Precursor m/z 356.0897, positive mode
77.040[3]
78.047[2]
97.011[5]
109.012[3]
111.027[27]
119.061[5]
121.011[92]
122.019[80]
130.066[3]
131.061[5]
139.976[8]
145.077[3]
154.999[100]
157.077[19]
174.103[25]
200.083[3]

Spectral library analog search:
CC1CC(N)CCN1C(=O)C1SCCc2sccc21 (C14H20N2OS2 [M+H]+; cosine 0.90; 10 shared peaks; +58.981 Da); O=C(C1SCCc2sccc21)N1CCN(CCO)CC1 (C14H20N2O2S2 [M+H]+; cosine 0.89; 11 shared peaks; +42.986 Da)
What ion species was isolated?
[M+H]+
Neutral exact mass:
355.0813
Formulas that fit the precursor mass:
C13H12F3N7S (-0.8 ppm), C18H17N3OS2 (+3.2 ppm), C11H18ClF4NO5 (+4.1 ppm); 115 CHNOPSFCl formulas within 10 ppm
Empirical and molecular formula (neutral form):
C18H17N3OS2
Peak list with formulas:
174.103 C10H12N3+, 154.999 C7H7S2+, 122.019 C7H6S+, 121.011 C7H5S+, 111.027 C6H7S+
Which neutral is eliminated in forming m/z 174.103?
C8H6OS2
Diagnostic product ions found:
77.040 = phenyl
Key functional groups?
amide; thioether; benzene ring; thiophene; imidazole
Predicted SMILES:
Cc1c[nH]c(-c2ccccc2NC(=O)C2SCCc3sccc32)n1
Instrument:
Bruker timsTOF Pro 2
Energy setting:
60 eV
CCS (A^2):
179.7
